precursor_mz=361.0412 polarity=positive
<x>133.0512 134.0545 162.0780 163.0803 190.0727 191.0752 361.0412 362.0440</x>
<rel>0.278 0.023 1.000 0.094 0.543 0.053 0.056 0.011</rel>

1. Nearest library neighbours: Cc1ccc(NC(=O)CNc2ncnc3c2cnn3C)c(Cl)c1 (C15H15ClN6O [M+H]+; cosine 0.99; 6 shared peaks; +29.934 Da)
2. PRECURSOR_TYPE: [M+H]+
3. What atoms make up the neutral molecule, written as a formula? C14H13BrN6O
4. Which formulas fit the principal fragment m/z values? 190.0727 C8H8N5O+, 162.0780 C7H8N5+, 133.0512 C6H5N4+
5. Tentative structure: Cn1ncc2c(NCC(=O)Nc3ccccc3Br)ncnc21
6. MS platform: Bruker timsTOF Pro 2
7. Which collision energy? 20/40/60 eV combined
8. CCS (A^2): 177.3
